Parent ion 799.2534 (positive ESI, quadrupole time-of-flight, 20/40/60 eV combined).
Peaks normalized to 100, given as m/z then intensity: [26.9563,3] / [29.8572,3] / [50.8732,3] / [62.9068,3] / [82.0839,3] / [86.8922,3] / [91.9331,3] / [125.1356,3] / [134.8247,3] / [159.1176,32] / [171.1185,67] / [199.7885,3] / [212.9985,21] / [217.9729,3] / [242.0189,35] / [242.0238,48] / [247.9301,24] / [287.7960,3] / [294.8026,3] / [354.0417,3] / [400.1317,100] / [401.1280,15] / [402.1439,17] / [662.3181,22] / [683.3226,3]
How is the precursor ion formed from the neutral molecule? [2M+H]+
Proposed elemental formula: C18H20F3N3O2S
Structure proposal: C1=C(c2ccc(CC)cc2)CCN(S(=O)(=O)c2cn(C)nc2C(F)(F)F)C1
